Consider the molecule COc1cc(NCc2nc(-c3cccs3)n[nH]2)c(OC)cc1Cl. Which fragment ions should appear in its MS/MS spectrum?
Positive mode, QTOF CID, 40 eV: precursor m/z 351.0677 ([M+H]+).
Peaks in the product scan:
over 30%: 172.017
5 to 30%: 152.029 / 164.028 / 185.024 / 187.040 / 321.022
up to 5%: 110.007 / 301.077
